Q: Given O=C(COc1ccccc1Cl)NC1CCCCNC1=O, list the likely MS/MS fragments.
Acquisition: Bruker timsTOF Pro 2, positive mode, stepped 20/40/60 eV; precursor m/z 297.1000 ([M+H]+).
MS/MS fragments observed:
+++ (above 30% of base peak): 84.0811 [C5H10N+]
++ (5-30%): 77.0388 [C6H5+], 111.0000 [C6H4Cl+], 112.0761 [C6H10NO+], 113.0155 [C6H6Cl+], 113.1078 [C6H13N2+], 141.0109 [C7H6ClO+], 141.1028 [C7H13N2O+], 169.0977 [C8H13N2O2+], 279.0899 [C14H16ClN2O2+], 297.1008 [C14H18ClN2O3+]
+ (below 5%): 70.0656 [C4H8N+], 75.0233 [C6H3+], 129.1026 [C6H13N2O+], 251.0952 [C13H16ClN2O+]
CCS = 166.4
